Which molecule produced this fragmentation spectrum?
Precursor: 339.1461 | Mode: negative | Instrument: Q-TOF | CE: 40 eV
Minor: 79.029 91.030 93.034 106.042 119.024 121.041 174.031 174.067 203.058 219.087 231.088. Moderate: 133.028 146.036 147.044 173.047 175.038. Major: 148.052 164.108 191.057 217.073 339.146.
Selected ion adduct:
[M-H]-
Candidate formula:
C18H20N4O3
Annotated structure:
CC(CCc1ccc(O)cc1)NC(=O)c1cnc2c(cnn2C)c1O
